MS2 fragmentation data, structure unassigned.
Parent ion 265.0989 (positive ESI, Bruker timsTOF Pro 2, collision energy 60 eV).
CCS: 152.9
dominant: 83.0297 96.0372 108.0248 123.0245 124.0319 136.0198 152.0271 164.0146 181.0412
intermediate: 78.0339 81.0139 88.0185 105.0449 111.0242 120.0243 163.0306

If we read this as [M+H]+, the neutral should be 265.0989 - 1.0073 = 264.0916 Da.
Searched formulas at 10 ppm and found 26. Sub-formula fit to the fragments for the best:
C13H13FN2O3 +2.3 ppm, 100%
C9H12N8S +4.0 ppm, 58%
C7H14FN6O2P +6.2 ppm, 89%
C16H12N2O2 +6.6 ppm, 68%
C11H10F2N6 -7.1 ppm, 69%
Most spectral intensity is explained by C13H13FN2O3; it sits at +2.3 ppm with RDBE 8.
Which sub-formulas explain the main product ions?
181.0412 C8H6FN2O2+, loss of C5H8O
164.0146 C8H3FNO2+, loss of C5H11NO
163.0306 C8H4FN2O+, loss of C5H10O2
Product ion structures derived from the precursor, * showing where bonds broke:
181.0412 *n1ncc2c(O)ccc(F)c2c1=O
163.0306 *c1ccc(F)c2c(=O)n(*)ncc12
The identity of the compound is O=c1c2c(F)ccc(O)c2cnn1C1CCCOC1, formula C13H13FN2O3.
